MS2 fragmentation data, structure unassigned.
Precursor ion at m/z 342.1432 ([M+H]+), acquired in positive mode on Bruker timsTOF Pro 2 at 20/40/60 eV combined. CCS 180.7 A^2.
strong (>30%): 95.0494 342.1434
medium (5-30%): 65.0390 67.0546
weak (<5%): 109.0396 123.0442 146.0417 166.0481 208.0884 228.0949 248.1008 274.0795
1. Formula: C16H18F3N3O2
2. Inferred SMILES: C1(c2noc(C3(C(F)(F)F)CCN(C(=O)C#CC(C)C)C3)n2)CC1
3. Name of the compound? 1-[3-(3-cyclopropyl-1,2,4-oxadiazol-5-yl)-3-(trifluoromethyl)pyrrolidin-1-yl]-4-methylpent-2-yn-1-one
